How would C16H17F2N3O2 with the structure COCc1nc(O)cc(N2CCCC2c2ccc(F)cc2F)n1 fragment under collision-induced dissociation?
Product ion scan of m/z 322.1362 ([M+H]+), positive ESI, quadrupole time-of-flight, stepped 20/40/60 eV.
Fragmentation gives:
322.137	100
127.036	38
167.067	21
89.072	8
290.111	8
152.037	5
208.108	5
270.104	4
CCS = 173.5
